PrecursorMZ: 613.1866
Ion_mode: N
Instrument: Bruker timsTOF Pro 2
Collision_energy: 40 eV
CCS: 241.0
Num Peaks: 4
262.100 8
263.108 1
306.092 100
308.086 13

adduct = [2M-H]-
formula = C16H18ClNO3
groups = carboxylic acid, amide, benzene ring, piperidine, aryl chloride
smiles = Cc1cc(Cl)ccc1C(=O)N1CCC2(CC1)CC2C(=O)O
